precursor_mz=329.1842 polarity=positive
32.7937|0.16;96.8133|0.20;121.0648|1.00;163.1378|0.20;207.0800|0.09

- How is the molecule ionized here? [M+Na]+
- Based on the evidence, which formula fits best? C17H26N2O3
- Key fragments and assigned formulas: 121.0648 C8H9O+
- Functional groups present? amide, alcohol, methoxy, pyridine
- Enter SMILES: COc1nc(C)cc(C)c1CNC(=O)CC1(O)CCCCC1
- Which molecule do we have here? 2-(1-hydroxycyclohexyl)-N-[(2-methoxy-4,6-dimethylpyridin-3-yl)methyl]acetamide
- Instrument: Bruker timsTOF Pro 2
- Collision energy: 40 eV
